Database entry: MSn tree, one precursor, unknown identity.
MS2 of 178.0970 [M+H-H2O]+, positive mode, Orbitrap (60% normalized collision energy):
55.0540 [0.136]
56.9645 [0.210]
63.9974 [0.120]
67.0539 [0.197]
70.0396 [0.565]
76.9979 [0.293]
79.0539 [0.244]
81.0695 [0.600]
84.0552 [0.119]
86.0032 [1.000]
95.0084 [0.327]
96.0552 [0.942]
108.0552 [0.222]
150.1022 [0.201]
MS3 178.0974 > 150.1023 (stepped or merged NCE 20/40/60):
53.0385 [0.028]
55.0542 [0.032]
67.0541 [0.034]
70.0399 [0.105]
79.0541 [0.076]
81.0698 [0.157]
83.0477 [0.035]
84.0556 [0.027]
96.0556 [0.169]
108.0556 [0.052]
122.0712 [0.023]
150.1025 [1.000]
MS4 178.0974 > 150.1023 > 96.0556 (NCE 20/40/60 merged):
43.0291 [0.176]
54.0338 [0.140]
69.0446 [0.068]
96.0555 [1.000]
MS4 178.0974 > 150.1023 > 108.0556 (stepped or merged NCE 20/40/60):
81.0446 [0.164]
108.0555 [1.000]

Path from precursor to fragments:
C9H12N3O+ -(CO)-> C8H12N3+ -(C4H6)-> C4H6N3+
C9H12N3O+ -(CO)-> C8H12N3+ -(C3H6)-> C5H6N3+
1. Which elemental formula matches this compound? C9H13N3O2
2. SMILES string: C1(c2ncn[nH]2)CCC(C(=O)O)CC1
